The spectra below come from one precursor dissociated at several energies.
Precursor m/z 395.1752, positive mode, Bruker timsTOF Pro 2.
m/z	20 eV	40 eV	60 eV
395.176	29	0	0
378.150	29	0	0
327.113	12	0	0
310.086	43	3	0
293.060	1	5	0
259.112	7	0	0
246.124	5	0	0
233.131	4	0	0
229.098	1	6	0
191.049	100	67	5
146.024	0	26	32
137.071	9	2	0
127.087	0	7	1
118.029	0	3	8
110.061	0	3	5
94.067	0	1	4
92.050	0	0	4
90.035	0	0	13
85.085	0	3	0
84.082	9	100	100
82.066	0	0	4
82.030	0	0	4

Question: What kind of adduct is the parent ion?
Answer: [M+H]+
Question: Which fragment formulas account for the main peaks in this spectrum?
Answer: 378.150 C18H24N3O4S+; 327.113 C13H19N4O4S+; 310.086 C13H16N3O4S+; 146.024 C8H4NO2+; 90.035 C6H4N+; 84.082 C5H10N+
Question: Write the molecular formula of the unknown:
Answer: C18H26N4O4S
Question: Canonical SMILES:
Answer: NC(=O)c1cccc(NC(=O)N2CCCC(S(=O)(=O)NC3CCCC3)C2)c1
